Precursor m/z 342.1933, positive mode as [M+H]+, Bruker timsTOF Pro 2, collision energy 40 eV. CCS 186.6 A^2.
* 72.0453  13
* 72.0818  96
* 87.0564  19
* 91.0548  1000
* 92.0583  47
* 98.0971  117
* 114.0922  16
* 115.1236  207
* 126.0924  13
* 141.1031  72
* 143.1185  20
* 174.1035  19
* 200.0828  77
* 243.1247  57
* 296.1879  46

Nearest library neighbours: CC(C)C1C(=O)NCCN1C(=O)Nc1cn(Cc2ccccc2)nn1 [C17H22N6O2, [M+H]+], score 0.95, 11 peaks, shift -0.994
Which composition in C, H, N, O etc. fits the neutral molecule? C18H23N5O2
Any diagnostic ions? 91.0548 = benzyl/tropylium; 72.0818 = valine immonium
Give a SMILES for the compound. CC(C)C1C(=O)NCCN1C(=O)Nc1ccn(Cc2ccccc2)n1
